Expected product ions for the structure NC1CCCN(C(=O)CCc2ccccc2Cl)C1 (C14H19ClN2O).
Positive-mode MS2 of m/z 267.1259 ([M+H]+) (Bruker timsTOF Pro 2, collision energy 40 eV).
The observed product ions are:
(77.039 2) "C6H5+"
(84.081 100) "C5H10N+"
(103.054 24) "C8H7+"
(125.016 13) "C7H6Cl+"
(139.031 65) "C8H8Cl+"
